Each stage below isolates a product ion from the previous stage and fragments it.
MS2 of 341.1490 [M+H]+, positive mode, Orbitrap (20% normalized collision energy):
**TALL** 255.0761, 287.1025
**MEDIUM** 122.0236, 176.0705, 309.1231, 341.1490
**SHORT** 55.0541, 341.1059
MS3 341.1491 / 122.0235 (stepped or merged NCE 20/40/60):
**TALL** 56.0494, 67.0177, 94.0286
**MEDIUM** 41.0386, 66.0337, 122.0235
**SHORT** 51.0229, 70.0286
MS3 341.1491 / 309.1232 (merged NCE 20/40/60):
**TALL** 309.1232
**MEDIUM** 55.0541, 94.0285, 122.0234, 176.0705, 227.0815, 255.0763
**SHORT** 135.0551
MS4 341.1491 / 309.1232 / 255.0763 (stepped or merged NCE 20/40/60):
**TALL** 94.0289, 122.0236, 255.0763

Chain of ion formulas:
C19H21N2O4+, minus C13H17NO2 gives C6H4NO2+
C19H21N2O4+, minus CH4O gives C18H17N2O3+, minus C4H6 gives C14H11N2O3+
Predicted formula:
C19H20N2O4
Structure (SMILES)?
COC(=O)c1ccccc1N(C)C(=O)c1ccnc(OCC2CC2)c1
